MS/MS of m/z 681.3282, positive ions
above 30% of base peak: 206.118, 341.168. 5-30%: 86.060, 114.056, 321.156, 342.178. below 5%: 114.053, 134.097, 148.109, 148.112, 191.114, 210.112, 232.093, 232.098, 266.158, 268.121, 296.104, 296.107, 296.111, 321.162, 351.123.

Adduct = [2M+H]+
Neutral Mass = 340.1598
Formula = C17H22F2N2O3
Precursor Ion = C34H45F4N4O6+
Smiles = CCN1C(=O)COC(C(=O)NCCC(C)(F)F)C1c1ccccc1
Instrument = Bruker timsTOF Pro 2
Collision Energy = 40 eV
Ccs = 258.7
